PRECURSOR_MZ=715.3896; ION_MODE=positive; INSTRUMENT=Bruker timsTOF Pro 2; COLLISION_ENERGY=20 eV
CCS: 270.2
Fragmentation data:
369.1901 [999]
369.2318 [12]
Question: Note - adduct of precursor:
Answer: [2M+Na]+
Question: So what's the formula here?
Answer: C18H26N4O3
Question: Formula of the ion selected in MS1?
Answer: C36H52N8NaO6+
Question: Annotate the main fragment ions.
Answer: 369.1901 C18H26N4NaO3+
